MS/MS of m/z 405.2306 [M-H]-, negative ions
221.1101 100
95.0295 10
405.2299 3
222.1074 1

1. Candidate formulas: C21H31FN4O3 (-0.4 ppm), C16H32ClFN8O (+1.8 ppm), C18H32F2N4O4 (-3.2 ppm), C21H40ClO3P (-6.1 ppm), C22H29F3N4 (+8.5 ppm); 57 CHNOPSFCl formulas within 10 ppm
2. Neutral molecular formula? C21H31FN4O3
3. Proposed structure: CC(C)(CNC(=O)N1CCC(NC(=O)c2ccc(F)cc2)CC1)N1CCOCC1
4. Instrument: Bruker timsTOF Pro 2
5. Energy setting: 20/40/60 eV combined
6. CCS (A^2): 205.7
